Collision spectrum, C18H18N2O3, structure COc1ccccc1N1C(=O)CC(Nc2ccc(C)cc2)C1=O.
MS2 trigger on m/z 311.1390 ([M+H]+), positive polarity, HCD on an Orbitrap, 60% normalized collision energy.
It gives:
>30%: 107.0726; 118.0647; 134.0961; 160.0753
5-30%: 91.0539; 94.0647; 106.0648; 109.0644; 117.0569; 119.0601; 119.0725; 122.0597; 124.0753; 132.0804; 135.0312; 150.0546
